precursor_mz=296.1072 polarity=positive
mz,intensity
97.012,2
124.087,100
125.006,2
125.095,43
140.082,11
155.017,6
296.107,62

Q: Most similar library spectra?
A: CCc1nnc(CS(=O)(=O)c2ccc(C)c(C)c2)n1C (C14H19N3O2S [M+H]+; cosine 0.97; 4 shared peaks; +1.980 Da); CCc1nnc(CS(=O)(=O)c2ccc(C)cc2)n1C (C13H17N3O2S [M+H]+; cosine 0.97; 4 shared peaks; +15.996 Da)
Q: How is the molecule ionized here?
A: [M+H]+
Q: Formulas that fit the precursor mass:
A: C10H18FN3O4S (-1.0 ppm), C13H17N3O3S (+2.9 ppm), C11H14FN7S (-5.5 ppm), C7H17ClF3N5O2 (-8.0 ppm), C13H20ClF2NS (+8.9 ppm); 34 CHNOPSFCl formulas within 10 ppm
Q: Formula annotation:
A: C13H17N3O3S
Q: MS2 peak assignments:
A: 155.017 C7H7O2S+, 124.087 C6H10N3+
Q: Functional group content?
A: sulfone; methoxy; benzene ring
Q: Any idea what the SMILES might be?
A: n1(C)c(CC)nnc1CS(=O)(=O)c1ccccc1OC
Q: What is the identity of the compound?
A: 3-ethyl-5-[(2-methoxybenzenesulfonyl)methyl]-4-methyl-4H-1,2,4-triazole
Q: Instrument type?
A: Bruker timsTOF Pro 2
Q: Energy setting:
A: 20/40/60 eV combined
Q: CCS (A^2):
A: 163.9
